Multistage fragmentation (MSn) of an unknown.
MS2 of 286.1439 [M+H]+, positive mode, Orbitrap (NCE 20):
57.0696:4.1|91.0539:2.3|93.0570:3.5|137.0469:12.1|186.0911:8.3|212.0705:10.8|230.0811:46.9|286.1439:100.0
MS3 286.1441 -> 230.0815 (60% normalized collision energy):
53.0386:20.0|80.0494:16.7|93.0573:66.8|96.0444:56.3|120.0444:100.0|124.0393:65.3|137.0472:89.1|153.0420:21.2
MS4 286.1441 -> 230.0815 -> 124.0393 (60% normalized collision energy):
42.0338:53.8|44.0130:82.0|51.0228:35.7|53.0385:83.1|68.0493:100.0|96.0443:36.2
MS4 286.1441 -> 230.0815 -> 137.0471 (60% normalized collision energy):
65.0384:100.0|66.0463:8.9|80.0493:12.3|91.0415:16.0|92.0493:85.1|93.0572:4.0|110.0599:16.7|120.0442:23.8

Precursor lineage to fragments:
C17H20NO3+ -(C4H8)-> C13H12NO3+ -(C7H6O)-> C6H6NO2+
C17H20NO3+ -(C4H8)-> C13H12NO3+ -(C6H5O)-> C7H7NO2+
Formula: C17H19NO3
Smiles: O(c1ccccc1)c1ccc(C(=O)O)cc1NCCCC
